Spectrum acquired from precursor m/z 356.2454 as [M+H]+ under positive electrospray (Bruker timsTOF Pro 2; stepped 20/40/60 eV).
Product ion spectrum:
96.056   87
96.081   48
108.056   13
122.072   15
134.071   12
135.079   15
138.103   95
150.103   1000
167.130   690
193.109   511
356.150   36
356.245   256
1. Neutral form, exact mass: 355.2372
2. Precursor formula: C20H30N5O+
3. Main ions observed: 193.109 C9H13N4O+, 167.130 C8H15N4+, 150.103 C8H12N3+, 138.103 C7H12N3+, 96.056 C4H6N3+
4. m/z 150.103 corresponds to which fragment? C8H12N3+
5. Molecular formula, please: C20H29N5O
6. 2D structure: CC(C)c1ccc(CCNC(=O)NCc2nnc3n2CCCCC3)cc1
